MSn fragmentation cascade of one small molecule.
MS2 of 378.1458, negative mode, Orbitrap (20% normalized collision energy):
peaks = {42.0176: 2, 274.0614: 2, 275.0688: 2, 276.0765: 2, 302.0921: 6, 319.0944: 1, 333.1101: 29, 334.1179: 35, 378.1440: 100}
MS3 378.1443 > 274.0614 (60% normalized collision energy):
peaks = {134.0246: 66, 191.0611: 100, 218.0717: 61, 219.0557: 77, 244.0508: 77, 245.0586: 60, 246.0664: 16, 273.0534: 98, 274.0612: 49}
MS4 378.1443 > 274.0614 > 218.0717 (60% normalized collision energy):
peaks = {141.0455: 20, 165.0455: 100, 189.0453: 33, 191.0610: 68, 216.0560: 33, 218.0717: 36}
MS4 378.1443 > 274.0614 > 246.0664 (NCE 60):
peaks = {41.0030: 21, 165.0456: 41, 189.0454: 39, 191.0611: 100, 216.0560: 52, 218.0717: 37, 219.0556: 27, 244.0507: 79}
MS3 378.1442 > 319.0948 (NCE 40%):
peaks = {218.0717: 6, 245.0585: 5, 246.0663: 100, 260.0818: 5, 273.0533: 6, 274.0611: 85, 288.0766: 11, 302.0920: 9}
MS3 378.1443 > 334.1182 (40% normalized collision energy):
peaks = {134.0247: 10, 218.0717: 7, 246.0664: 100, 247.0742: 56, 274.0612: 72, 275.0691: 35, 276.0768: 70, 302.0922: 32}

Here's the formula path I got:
C21H20N3O4- -(C5H12O2)-> C16H8N3O2- -(C2O2)-> C14H8N3-
C21H20N3O4- -(C5H12O2)-> C16H8N3O2- -(CO)-> C15H8N3O-
C21H20N3O4- -(C3H7O)-> C18H13N3O3-
C21H20N3O4- -(C2H4O)-> C19H16N3O3-
adduct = [M-H]-
formula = C21H21N3O4
smiles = C#Cc1cccc(Nc2ncnc3cc(OCCOC)c(OCCO)cc23)c1
